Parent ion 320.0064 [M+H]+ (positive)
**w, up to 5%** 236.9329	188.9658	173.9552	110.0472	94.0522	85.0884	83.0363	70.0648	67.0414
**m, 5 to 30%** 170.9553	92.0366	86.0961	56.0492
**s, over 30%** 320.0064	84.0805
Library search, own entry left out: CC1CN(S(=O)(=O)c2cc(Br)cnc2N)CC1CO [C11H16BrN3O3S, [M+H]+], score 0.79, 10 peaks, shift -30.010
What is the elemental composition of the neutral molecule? C10H14BrN3O2S
Label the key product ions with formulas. 92.0366 C5H4N2+, 86.0961 C5H12N+, 84.0805 C5H10N+
Groups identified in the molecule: sulfonamide; pyridine; piperidine; aryl bromide
SMILES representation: Nc1ncc(Br)cc1S(=O)(=O)N1CCCCC1
MS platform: Orbitrap ID-X
CE: NCE 15/20/30/60 merged
